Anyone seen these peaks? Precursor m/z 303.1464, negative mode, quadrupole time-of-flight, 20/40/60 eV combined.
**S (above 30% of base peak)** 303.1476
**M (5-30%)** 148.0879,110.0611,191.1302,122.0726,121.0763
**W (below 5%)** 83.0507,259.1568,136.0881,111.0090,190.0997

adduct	[M-H]-
neutral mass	304.1535
formula	C15H20N4O3
fragments	191.1302 C10H15N4-; 148.0879 C8H10N3-; 110.0611 C6H8NO-
name	2-[4-(2,6-dimethylpyrimidin-4-yl)piperazine-1-carbonyl]cyclopropane-1-carboxylic acid
smiles	Cc1cc(N2CCN(C(=O)C3CC3C(=O)O)CC2)nc(C)n1
